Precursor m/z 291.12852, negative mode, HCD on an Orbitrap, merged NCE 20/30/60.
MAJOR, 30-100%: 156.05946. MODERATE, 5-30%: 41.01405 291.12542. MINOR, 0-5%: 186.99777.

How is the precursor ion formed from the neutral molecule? [M-H]-
Best-fit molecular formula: C14H20N4OS
Write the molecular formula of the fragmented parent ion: C14H19N4OS-
Formula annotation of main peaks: 156.05946 C6H10N3S-
What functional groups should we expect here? pyridine
SMILES: Cc1cc(C)c(CNc2nc(C(C)(C)C)ns2)c(=O)[nH]1
